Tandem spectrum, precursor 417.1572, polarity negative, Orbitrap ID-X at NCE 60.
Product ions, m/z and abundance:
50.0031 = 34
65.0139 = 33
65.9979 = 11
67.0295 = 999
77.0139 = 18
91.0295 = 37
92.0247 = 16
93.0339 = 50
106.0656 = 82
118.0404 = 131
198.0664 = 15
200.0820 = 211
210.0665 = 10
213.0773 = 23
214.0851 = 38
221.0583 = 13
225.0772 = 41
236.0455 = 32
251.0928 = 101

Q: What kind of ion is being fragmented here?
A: [M-H]-
Q: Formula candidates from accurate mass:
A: C22H30Cl2F2O (+0.7 ppm), C23H22N4O4 (+0.9 ppm), C13H28F2N6O3S2 (+3.0 ppm), C13H23FN10O3S (-3.5 ppm); 77 CHNOPSFCl formulas within 5 ppm
Q: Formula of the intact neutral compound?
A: C23H22N4O4
Q: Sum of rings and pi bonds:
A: 15
Q: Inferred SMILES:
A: CCOc1ccccc1C1C=C(C(=O)O)Nc2c(C(=O)Nc3cccc(C)c3)cnn21
